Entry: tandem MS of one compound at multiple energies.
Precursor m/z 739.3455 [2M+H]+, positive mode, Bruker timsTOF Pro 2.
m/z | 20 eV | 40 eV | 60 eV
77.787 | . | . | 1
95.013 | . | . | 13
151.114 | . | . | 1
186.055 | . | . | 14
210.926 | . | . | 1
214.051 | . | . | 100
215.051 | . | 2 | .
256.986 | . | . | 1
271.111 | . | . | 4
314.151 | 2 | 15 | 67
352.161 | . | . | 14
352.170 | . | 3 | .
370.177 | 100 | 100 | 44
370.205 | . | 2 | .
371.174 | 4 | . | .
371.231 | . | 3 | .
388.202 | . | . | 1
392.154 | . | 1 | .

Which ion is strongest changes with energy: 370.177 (C20H24N3O4+) at the low end, 214.051 (C12H8NO3+) at the high end.
Question: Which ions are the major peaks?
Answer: 370.177 C20H24N3O4+; 314.151 C17H20N3O3+; 214.051 C12H8NO3+; 186.055 C11H8NO2+; 95.013 C5H3O2+
Question: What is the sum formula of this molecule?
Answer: C20H23N3O4
Question: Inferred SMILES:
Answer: CCC(=O)N1CCCN(C(=O)c2cccc(NC(=O)c3ccco3)c2)CC1
